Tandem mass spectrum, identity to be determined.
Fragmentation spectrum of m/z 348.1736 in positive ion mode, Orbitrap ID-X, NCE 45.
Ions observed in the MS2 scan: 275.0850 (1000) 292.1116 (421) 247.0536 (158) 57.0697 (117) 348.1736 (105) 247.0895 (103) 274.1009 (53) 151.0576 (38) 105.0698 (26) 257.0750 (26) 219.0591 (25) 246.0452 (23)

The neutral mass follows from [M+H]+ as 348.1736 - 1.0073 = 347.1663 Da.
A 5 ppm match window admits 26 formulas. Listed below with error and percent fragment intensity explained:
C17H27ClFNO3 -0.1 ppm, 97%
C16H27FNO4P +0.4 ppm, 98%
C10H21N9O5 -0.7 ppm, 99%
C18H25N3O2S -1.2 ppm, 100%
C10H27ClFN7OS -2.1 ppm, 96%
Fragments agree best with C18H25N3O2S, which has 8 rings plus double bonds and a -1.2 ppm error.
Diagnostic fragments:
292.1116 C14H18N3O2S+, loss of butene (C4H8)
275.0850 C14H15N2O2S+, loss of C4H11N
274.1009 C14H16N3OS+, loss of C4H10O
247.0895 C13H15N2OS+, loss of C5H11NO
247.0536 C12H11N2O2S+, loss of C6H15N
57.0697 C4H9+, loss of C14H17N3O2S; butyl cation
Proposed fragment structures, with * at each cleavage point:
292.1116 *NC(=O)C1CCN(c2nc3ccc(OCC)cc3s2)C1
275.0850 *C(=O)C1CCN(c2nc3ccc(OCC)cc3s2)C1
247.0895 *C1CCN(c2nc3ccc(OCC)cc3s2)C1
247.0536 *Oc1ccc2nc(N3CCC(C(*)=O)C3)sc2c1
Best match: CCOc1ccc2nc(N3CCC(C(=O)NC(C)(C)C)C3)sc2c1 [C18H25N3O2S]
